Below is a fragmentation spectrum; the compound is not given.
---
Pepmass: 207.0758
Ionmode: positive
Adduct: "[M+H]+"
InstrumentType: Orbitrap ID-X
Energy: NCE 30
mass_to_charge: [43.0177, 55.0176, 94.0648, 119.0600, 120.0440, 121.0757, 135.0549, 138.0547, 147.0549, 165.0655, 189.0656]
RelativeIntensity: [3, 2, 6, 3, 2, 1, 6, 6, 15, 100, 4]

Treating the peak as [M+H]+ leaves a neutral of 207.0758 - 1.0073 = 206.0685 Da.
Formula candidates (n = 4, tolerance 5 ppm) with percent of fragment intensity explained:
C5H11ClN6O +1.1 ppm, 71%
C8H12F2N2S -2.0 ppm, 5%
C10H10N2O3 -3.0 ppm, 100%
C5H10F4N2O2 +3.3 ppm, 0%
m/z 94.0648 is explained by C10H10N2O3 as C6H8N+; no subformula of C5H11ClN6O matches it.
C10H10N2O3 accounts for the largest share of fragment intensity and is selected (-3.0 ppm, RDBE 7).
Main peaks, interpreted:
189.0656 C10H9N2O2+, loss of water (H2O)
165.0655 C8H9N2O2+, loss of C2H2O
147.0549 C8H7N2O+, loss of C2H4O2
138.0547 C7H8NO2+, loss of C3H3NO
135.0549 C7H7N2O+, loss of C3H4O2
119.0600 C7H7N2+, loss of C3H4O3
94.0648 C6H8N+, loss of C4H3NO3
Fragment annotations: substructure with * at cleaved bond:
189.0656 *C(=O)c1ccc2c(c1)NC(=O)CCN2
165.0655 *CNc1ccc(C(=O)O)cc1N*
What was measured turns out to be O=C1CCNc2ccc(C(=O)O)cc2N1, i.e. C10H10N2O3.
